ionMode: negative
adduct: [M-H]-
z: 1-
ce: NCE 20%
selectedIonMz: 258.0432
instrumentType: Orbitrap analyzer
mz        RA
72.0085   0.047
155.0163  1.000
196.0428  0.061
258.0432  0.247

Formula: C10H13NO5S
Fragments: 196.0428 C9H10NO2S-; 72.0085 C2H2NO2-
Smiles: Cc1cccc(S(=O)(=O)NC(CO)C(=O)O)c1
